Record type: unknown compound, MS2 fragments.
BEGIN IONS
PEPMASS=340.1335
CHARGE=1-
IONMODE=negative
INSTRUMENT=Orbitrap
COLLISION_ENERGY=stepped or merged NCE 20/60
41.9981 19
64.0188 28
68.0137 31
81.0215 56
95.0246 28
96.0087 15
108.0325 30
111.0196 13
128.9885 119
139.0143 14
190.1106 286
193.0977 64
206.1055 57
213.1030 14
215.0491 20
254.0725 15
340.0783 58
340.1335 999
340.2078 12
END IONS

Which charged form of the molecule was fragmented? [M-H]-
MolecularFormula: C15H23N3O4S
Translate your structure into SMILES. O=C(NC1CCCCC1)c1cc(S(=O)(=O)N2CCOCC2)c[nH]1
